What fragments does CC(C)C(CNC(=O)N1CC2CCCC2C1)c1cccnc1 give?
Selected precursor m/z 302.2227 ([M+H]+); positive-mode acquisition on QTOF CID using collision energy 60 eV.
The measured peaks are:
191.1183  9 (C11H15N2O+), 148.1125  13 (C10H14N+), 135.1043  3 (C9H13N+), 133.0889  8 (C9H11N+), 132.0811  30 (C9H10N+), 120.0813  100 (C8H10N+), 118.0657  5 (C8H8N+), 117.0577  3 (C8H7N+), 112.1127  15 (C7H14N+), 106.0654  31 (C7H8N+), 95.0857  15 (C7H11+), 93.0701  3 (C7H9+), 92.0495  9 (C6H6N+), 77.0382  3 (C6H5+), 67.0542  4 (C5H7+)
CCS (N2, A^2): 178.2
